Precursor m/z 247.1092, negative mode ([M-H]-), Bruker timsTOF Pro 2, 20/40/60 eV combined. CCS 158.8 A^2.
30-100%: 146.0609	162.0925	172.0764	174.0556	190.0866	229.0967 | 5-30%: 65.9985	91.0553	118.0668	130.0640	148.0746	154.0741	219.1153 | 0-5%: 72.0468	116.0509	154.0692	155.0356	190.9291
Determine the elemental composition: C13H16N2O3. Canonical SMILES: CNC(=O)CC(=O)NC1c2ccccc2CC1O.
